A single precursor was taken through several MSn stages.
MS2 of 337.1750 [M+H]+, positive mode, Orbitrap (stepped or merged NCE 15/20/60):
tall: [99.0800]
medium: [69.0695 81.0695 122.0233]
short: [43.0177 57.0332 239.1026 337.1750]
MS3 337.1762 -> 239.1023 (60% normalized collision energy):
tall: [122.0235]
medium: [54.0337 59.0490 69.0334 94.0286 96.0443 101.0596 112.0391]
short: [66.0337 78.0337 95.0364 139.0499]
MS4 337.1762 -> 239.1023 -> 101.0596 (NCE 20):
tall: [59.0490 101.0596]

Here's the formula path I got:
C17H25N2O5+ -(C6H10O)-> C11H15N2O4+ -(C6H6N2O2)-> C5H9O2+
formula	C17H24N2O5
smiles	O1CCC(COc2ccc(C(=O)NCCCC(=O)OC)cn2)CC1
